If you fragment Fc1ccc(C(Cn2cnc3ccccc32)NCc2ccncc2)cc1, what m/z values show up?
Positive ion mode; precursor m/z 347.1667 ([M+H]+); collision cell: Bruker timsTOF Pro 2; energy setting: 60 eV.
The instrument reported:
[65.040,11];
[92.050,100] "C6H6N+";
[103.054,4] "C8H7+";
[109.045,24] "C7H6F+";
[119.061,43] "C7H7N2+";
[136.056,7] "C8H7FN+";
[137.064,12] "C8H8FN+";
[201.095,4]
Collision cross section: 179.9
